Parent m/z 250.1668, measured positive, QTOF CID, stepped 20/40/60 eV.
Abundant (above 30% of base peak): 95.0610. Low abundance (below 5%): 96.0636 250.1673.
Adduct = [M+H]+
Formula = C12H19N5O
Rdbe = 6
Groups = pyrazole
Smiles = Cn1cc(CNc2nnc(CC(C)(C)C)o2)cn1
Name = 5-(2,2-dimethylpropyl)-N-[(1-methyl-1H-pyrazol-4-yl)methyl]-1,3,4-oxadiazol-2-amine
